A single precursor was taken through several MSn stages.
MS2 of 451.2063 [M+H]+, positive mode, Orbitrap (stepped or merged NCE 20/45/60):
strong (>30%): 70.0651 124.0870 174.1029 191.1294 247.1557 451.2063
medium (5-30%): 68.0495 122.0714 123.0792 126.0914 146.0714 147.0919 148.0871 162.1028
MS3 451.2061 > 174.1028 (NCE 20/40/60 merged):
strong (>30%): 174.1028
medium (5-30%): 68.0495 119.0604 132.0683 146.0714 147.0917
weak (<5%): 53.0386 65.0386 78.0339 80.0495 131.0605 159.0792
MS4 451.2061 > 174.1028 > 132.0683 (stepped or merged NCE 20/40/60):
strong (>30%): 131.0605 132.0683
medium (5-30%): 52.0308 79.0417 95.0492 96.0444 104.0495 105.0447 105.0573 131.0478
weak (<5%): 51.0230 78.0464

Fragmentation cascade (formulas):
C21H26F3N6O2+ -(C11H14F3N3O2)-> C10H12N3+ -(C2H4N)-> C8H8N2+
FORMULA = C21H25F3N6O2
CLASS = Organoheterocyclic compounds / Pyridopyrimidines
SMILES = CCC(=O)N1CCC(Nc2ncnc3c2CN(c2cnc(OC)c(C(F)(F)F)c2)CC3)C1
NAME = Leniolisib
